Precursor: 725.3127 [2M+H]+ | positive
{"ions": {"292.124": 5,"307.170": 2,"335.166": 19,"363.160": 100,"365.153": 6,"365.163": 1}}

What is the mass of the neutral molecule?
362.1525
Chemical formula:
C16H22N6O2S
Fragment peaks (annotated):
335.166 C15H23N6OS+; 292.124 C13H18N5OS+
SMILES:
CC1C(=O)NCCN1c1nc2c(c(N3CCNC(=O)C3C)n1)SCC2
Compound:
3-methyl-4-[4-(2-methyl-3-oxopiperazin-1-yl)-6H,7H-thieno[3,2-d]pyrimidin-2-yl]piperazin-2-one
Instrument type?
Bruker timsTOF Pro 2
Collision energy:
20/40/60 eV combined
CCS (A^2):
266.5
